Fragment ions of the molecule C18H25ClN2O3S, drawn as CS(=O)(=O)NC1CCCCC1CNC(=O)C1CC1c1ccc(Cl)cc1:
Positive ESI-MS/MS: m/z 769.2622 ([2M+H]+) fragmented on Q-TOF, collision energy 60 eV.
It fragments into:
|m/z|intensité %|attribution|
|---:|---:|---:|
|112.112|38|C7H14N+|
|144.057|37||
|179.027|79||
|207.113|14||
|207.117|100||
CCS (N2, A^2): 271.1
